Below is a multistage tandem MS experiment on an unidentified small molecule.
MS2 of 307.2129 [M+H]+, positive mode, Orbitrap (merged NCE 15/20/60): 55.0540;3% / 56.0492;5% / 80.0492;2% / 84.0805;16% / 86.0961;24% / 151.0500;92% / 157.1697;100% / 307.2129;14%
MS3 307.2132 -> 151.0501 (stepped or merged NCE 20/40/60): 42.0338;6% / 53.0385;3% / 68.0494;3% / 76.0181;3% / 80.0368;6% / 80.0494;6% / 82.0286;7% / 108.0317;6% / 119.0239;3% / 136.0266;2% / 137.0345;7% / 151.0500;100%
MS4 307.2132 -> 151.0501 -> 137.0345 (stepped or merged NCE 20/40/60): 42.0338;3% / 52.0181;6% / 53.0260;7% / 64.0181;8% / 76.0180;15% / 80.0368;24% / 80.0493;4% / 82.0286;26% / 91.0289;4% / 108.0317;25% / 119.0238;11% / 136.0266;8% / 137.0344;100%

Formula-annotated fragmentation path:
C16H27N4O2+ -(C9H20N2)-> C7H7N2O2+ -(CH2)-> C6H5N2O2+
1. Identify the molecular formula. C16H26N4O2
2. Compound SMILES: CCN(CC)CC1CCN(C(=O)Nc2ccn(C)c(=O)c2)C1
